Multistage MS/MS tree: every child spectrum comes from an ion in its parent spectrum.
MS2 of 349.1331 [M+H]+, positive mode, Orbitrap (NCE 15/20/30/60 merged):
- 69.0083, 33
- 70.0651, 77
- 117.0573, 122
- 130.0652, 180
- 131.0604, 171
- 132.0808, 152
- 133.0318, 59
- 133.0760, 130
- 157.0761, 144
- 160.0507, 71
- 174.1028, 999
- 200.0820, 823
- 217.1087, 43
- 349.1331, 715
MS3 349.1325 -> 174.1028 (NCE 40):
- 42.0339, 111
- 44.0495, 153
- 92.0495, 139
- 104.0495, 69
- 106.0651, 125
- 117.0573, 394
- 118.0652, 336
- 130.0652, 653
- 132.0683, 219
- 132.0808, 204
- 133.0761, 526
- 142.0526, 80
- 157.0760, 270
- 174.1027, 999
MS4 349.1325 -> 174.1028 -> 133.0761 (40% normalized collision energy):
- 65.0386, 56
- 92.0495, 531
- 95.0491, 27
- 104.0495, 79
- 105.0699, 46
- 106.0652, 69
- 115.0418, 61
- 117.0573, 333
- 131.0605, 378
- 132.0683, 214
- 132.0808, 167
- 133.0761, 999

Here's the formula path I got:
C16H21N4O3S+ -(C6H9NO3S)-> C10H12N3+ -(C2H3N)-> C8H9N2+
Empirical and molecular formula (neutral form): C16H20N4O3S. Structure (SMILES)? Cc1cc(NC(=O)NC2(C)CCS(=O)(=O)C2)nn1-c1ccccc1.
